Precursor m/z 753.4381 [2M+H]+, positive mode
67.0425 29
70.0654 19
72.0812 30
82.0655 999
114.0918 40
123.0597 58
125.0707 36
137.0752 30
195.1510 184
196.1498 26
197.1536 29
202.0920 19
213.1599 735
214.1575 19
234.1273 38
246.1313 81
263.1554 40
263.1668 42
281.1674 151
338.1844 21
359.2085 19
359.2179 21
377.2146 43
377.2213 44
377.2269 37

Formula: C21H29FN2O3
Fragments: 213.1599 C11H21N2O2+, 123.0597 C8H8F+, 82.0655 C5H8N+
Smiles: CC(CC(=O)N1CCC(O)(CNC(=O)CC2(C)CC2)C1)c1cccc(F)c1
Instrument: Bruker timsTOF Pro 2
Collision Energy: 60 eV
Ccs: 270.7
